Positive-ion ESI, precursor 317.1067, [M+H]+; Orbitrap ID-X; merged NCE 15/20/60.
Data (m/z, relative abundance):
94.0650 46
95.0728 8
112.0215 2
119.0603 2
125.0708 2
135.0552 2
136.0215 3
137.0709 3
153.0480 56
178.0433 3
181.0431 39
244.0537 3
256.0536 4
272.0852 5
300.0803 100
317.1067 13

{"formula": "C15H16N4O2S", "groups": "amide; nitrile; thioether; furan; pyrimidine", "smiles": "n1c(C)cc(C)nc1SCC(=O)Nc1oc(C)c(C)c1C#N"}
